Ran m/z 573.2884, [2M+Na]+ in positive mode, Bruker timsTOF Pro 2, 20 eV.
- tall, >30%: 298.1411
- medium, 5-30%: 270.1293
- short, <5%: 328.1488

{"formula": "C12H17N7O"}
